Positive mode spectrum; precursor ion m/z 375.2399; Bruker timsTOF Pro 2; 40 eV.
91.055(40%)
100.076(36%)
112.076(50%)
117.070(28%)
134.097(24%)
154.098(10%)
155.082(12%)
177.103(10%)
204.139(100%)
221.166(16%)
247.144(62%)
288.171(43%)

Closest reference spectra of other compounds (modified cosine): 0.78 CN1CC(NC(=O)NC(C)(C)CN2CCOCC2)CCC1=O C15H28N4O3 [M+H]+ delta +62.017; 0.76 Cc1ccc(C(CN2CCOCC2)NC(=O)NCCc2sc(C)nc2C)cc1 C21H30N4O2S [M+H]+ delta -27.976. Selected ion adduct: [M+H]+. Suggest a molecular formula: C20H30N4O3. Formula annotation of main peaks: 247.144 C14H19N2O2+; 204.139 C13H18NO+; 112.076 C6H10NO+. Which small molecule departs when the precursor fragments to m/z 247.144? C6H12N2O. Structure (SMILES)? CN1CC(NC(=O)NC(Cc2ccccc2)CN2CCOCC2)CCC1=O. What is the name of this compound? 3-(1-methyl-6-oxopiperidin-3-yl)-1-[1-(morpholin-4-yl)-3-phenylpropan-2-yl]urea.
